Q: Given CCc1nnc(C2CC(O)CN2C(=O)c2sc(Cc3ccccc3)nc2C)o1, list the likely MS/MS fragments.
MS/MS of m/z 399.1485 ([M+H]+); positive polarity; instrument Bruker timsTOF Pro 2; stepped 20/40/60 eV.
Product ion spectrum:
small, below 5%: 301.1017 [C16H17N2O2S+] / 148.0348 / 144.0813
medium, 5-30%: 234.0592 / 188.0537 [C11H10NS+] / 91.0547 [C7H7+]
large, above 30% of base peak: 399.1496 [C20H23N4O3S+] / 216.0488 [C12H10NOS+]
CCS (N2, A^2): 194.9
